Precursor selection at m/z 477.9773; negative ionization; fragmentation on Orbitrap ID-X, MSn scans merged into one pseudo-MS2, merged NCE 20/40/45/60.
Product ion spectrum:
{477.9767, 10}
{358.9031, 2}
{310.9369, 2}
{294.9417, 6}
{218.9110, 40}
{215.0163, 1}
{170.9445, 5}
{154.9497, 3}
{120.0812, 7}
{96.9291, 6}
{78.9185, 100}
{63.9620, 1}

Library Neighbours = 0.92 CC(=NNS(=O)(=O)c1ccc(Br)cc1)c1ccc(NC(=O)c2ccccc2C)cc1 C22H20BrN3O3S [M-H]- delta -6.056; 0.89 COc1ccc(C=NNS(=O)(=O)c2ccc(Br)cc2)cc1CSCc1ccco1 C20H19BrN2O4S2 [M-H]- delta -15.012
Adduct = [M-H]-
Formula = C20H18BrNO4S2
Rdbe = 12
Smiles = c1(Br)ccc(S(=O)(=O)c2cccc(S(=O)(=O)Nc3ccc(C)cc3C)c2)cc1
